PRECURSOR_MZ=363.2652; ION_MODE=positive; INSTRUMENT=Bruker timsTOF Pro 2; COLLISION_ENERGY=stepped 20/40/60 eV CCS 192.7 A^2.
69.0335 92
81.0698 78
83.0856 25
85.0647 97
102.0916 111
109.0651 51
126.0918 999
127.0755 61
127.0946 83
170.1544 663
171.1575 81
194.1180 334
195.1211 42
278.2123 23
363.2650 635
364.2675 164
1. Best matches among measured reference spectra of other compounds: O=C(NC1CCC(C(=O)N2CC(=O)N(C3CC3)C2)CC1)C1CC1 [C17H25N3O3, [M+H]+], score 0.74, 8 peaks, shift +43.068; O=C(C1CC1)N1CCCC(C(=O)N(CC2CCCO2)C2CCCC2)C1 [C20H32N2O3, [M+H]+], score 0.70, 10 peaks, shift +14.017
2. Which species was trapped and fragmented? [M+H]+
3. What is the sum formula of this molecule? C21H34N2O3
4. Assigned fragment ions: 194.1180 C11H16NO2+; 170.1544 C10H20NO+; 126.0918 C7H12NO+
5. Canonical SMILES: O=C(NC1CCC(C(=O)N(CC2CCCO2)C2CCCC2)CC1)C1CC1
6. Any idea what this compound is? N-cyclopentyl-4-cyclopropaneamido-N-[(oxolan-2-yl)methyl]cyclohexane-1-carboxamide
